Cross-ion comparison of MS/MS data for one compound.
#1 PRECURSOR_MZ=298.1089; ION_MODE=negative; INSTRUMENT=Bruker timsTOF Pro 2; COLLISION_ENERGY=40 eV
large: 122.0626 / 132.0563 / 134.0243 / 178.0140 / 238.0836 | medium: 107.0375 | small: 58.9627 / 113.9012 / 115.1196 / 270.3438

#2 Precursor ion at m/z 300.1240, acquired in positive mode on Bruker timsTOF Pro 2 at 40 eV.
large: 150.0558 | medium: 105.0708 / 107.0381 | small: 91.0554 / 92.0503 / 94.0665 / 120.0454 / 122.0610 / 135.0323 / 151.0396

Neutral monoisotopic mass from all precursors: 299.1162 from 298.1089 as [M-H]-, 299.1167 from 300.1240 as [M+H]+.
{"formula": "C17H17NO4", "fragments": "from the [M-H]- precursor, 178.0140 C8H4NO4-; 134.0243 C7H4NO2-; 132.0563 C9H8O-; 122.0626 C7H8NO-; 107.0375 C6H5NO-", "smiles": "COc1cc(NC(=O)CCc2ccccc2)ccc1C(=O)O"}
